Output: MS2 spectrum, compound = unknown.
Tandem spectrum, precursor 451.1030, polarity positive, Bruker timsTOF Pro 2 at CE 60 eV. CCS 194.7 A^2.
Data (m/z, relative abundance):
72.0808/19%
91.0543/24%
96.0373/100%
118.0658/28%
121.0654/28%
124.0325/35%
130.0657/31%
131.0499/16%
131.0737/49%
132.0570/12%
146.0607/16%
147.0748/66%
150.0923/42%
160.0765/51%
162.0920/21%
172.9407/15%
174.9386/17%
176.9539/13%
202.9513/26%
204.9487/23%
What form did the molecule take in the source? [M+H]+
Neutral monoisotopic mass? 450.0954
Q: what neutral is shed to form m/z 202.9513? C14H20N2O2
Which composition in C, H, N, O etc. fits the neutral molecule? C21H24BrFN2O3
Total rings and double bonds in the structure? 10
Functional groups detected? amide; methoxy; tertiary amine; benzene ring; pyrrolidine; aryl fluoride; aryl bromide
Predicted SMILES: COc1ccccc1C(CNC(=O)COc1ccc(F)cc1Br)N1CCCC1
